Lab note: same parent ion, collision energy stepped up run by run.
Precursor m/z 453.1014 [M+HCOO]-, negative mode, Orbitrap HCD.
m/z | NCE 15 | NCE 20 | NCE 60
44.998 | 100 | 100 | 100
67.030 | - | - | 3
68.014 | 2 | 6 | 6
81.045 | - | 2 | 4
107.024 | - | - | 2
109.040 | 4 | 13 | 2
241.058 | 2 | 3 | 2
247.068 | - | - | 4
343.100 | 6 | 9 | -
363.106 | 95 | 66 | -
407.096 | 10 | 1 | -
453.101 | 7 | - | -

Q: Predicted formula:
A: C18H15F3N4O4
Q: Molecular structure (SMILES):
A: O=C1C=CN(c2c(F)cc(N3CC(CNc4ccon4)OC3=O)c(F)c2F)CC1
Q: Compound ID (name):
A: Contezolid
